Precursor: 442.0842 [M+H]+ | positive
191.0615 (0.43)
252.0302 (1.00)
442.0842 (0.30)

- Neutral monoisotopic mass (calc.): 441.0770
- Which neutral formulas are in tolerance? C19H15F4N3O3S (-0.2 ppm), C15H22F2N3O4PS2 (+2.7 ppm), C15H18ClF2N3O8 (+4.3 ppm); 148 CHNOPSFCl formulas within 5 ppm
- State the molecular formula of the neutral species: C19H15F4N3O3S
- Which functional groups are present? sulfonamide; benzene ring; trifluoromethyl; aryl fluoride
- Output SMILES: O=S(=O)(NCCOc1ccc(-c2ccc(F)cc2)nn1)c1ccccc1C(F)(F)F
- Instrument: Orbitrap ID-X
- CE: NCE 15%
